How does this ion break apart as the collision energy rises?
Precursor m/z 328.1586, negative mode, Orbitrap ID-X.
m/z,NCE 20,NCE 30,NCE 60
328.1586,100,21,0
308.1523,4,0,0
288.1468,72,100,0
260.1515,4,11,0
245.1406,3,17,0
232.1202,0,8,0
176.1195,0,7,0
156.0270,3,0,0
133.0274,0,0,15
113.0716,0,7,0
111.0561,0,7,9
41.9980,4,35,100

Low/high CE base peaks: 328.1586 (C14H20F2N5O2-) / 41.9980 (CNO-).
What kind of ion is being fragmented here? [M-H]-
Candidate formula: C14H21F2N5O2
Inferred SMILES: CC(C)Cn1ncc(NC(=O)N2CCNC(=O)C2C)c1C(F)F
